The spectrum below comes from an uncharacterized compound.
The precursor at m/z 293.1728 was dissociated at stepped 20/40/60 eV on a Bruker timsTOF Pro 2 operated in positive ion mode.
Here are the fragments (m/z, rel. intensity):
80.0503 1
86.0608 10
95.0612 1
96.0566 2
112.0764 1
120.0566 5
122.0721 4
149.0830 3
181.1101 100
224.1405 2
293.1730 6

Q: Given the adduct [M+H]+, what is the neutral mass? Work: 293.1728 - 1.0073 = 292.1655 Da.
Within 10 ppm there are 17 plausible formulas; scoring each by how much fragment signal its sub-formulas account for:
C10H21FN6O3 -1.3 ppm, 100%
C13H20N6O2 +2.6 ppm, 100%
C11H25N4O3P -3.1 ppm, 98%
C12H25ClN4O2 -3.7 ppm, 91%
Tied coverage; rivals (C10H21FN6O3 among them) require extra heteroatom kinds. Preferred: C13H20N6O2, +2.6 ppm, RDBE 7.
Peak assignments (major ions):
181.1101 C8H13N4O+, loss of C5H8N2O
122.0721 C6H8N3+, loss of C7H13N3O2
120.0566 C6H6N3+, loss of C7H15N3O2
86.0608 C4H8NO+, loss of C9H13N5O
Putative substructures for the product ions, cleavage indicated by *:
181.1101 *CN1CC(OC)CC1c1ncn[nH]1
Verdict: COC1CC(c2ncn[nH]2)N(Cc2noc(C(C)C)n2)C1 (formula C13H20N6O2).
